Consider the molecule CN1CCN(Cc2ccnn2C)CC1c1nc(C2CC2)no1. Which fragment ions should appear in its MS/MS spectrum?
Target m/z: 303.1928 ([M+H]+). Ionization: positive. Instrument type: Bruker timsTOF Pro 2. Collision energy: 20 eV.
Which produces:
# mass/charge;RA;assignment
95.0609;10;C5H7N2+
98.0845;24;C5H10N2+
193.1457;100;C10H17N4+
CCS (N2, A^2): 168.2
